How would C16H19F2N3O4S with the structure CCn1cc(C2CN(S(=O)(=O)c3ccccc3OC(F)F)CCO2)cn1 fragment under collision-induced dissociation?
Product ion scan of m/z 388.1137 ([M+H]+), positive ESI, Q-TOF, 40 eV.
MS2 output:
**medium (5-30%)** 84.045 [C4H6NO+] 109.077 [C6H9N2+] 123.092 125.072 139.087 206.993 [C7H5F2O3S+]
**large (>30%)** 150.103 181.122
CCS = 183.7
